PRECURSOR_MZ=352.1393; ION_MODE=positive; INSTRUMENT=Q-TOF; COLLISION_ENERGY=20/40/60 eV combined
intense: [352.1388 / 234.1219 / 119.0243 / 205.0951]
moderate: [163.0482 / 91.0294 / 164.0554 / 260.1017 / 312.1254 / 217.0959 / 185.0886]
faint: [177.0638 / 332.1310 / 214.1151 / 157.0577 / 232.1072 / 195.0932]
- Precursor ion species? [M+H]+
- Mass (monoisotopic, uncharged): 351.1307
- Report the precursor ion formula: C16H17F3N5O+
- Main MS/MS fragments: 234.1219 C10H15F3N3+; 205.0951 C9H12F3N2+; 163.0482 C6H6F3N2+; 119.0243 C6H3N2O+; 91.0294 C5H3N2+
- Assign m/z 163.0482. C6H6F3N2+
- what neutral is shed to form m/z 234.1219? C6H2N2O
- Which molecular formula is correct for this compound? C16H16F3N5O
- Double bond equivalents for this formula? 10
- What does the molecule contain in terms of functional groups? amide; nitrile; piperidine; imidazole; trifluoromethyl
- Canonical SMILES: n1c(C(F)(F)F)cn(C)c1C1CCCN(C(=O)c2c[nH]c(C#N)c2)C1
